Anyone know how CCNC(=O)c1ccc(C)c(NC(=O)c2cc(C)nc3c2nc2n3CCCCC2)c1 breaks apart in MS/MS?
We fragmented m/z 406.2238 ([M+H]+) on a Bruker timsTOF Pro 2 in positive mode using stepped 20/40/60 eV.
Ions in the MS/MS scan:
S > 30 %: 200.119 [C12H14N3+] 228.114 [C13H14N3O+] 406.226 [C23H28N5O2+]
M 5–30 %: 317.178 [C20H21N4+] 361.168 [C21H21N4O2+] 388.215 [C23H26N5O+]
W ≤ 5 %: 161.108 [C10H13N2+] 262.122
